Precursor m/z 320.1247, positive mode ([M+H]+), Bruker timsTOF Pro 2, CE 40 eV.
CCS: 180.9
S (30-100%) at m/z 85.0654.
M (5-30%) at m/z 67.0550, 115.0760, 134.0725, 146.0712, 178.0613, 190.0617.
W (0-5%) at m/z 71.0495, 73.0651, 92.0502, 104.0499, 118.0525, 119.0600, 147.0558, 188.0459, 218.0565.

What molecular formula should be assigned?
C15H17N3O5
Substructure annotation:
amide, benzene ring
Name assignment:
N-[3-(5-oxo-4,5-dihydro-1,2,4-oxadiazol-3-yl)phenyl]-2-[(oxolan-2-yl)methoxy]acetamide
Top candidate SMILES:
O=C(COCC1CCCO1)Nc1cccc(-c2noc(=O)[nH]2)c1
